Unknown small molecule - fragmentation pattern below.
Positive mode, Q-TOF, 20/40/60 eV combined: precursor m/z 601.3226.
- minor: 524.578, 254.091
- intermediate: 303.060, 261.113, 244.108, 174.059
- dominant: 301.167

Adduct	[2M+H]+
Formula	C16H20N4O2
Name	3-cyclopropyl-1-{2-[4-(3-ethyl-1,2,4-oxadiazol-5-yl)phenyl]ethyl}urea
Smiles	CCc1noc(-c2ccc(CCNC(=O)NC3CC3)cc2)n1
